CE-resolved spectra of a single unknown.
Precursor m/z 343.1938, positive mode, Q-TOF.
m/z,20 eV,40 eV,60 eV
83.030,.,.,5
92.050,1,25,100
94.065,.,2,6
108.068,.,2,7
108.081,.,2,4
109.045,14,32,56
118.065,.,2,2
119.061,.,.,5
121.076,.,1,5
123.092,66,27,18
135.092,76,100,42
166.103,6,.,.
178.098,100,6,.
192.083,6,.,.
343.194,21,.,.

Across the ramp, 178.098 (C9H12N3O+) is the base peak at the low end and 92.050 (C6H6N+) at the high end.
Q: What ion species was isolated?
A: [M+H]+
Q: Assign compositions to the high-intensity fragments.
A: 178.098 C9H12N3O+, 135.092 C8H11N2+, 123.092 C7H11N2+, 109.045 C7H6F+, 92.050 C6H6N+
Q: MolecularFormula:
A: C19H23FN4O
Q: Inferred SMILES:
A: CN(C)c1ncccc1CNC(=O)N(Cc1ccccc1F)C1CC1
